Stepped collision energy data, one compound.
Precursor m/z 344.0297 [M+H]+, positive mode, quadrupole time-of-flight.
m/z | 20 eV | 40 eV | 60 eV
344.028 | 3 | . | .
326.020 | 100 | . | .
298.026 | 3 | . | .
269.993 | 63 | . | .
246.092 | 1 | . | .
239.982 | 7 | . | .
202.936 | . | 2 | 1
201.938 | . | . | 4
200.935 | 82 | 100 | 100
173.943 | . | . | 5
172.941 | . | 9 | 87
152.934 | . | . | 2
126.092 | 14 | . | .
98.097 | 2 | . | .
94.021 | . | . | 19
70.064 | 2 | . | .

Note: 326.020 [C14H14BrFNO2+] is the top peak at low CE, replaced by 200.935 [C7H3BrFO+] once the energy is high.
MolecularFormula:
C14H15BrFNO3
Top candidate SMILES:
CC(CN(C(=O)c1cc(Br)ccc1F)C1CC1)C(=O)O
